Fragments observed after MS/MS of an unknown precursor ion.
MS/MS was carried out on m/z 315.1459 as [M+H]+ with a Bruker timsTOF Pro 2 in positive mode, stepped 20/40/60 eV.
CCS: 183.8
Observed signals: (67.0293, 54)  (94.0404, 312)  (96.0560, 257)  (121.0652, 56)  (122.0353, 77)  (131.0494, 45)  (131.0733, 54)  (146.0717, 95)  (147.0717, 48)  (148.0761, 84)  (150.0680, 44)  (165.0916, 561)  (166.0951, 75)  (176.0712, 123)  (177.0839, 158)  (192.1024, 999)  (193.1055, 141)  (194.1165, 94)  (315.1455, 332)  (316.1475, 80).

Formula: C16H18N4O3
Smiles: C1CN(C(=O)c2nccnc2N)Cc2cc(OC)c(OC)cc21
